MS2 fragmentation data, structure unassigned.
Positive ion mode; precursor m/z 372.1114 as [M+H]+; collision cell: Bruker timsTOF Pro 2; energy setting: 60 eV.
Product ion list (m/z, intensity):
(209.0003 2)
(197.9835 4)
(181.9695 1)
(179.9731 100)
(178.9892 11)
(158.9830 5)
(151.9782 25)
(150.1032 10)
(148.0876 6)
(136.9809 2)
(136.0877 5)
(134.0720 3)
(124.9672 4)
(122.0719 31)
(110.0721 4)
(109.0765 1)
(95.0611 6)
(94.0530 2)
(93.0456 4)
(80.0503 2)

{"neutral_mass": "371.1028", "formula": "C15H16F3N5OS", "rdbe": "9", "groups": "amide, aniline nitrogen, thiazole, trifluoromethyl", "smiles": "Cc1ccc(N2CCCN(C(=O)c3ncsc3C(F)(F)F)CC2)nn1"}
